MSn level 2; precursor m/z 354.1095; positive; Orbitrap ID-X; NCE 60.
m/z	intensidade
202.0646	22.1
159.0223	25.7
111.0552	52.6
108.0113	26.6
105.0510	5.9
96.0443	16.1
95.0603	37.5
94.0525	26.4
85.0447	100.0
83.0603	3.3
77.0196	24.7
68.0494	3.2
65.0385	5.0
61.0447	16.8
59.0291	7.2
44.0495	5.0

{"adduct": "[M+H]+", "candidate_formulas": "C13H18F3N3O3S (+0.4 ppm), C10H17ClFN7O4 (+2.2 ppm), C16H20FN3OS2 (-2.7 ppm); 44 CHNOPSFCl formulas within 5 ppm", "formula": "C13H18F3N3O3S", "smiles": "CCC(CC(F)(F)F)C(=O)Nc1ccc(S(=O)(=O)N(C)C)cn1"}
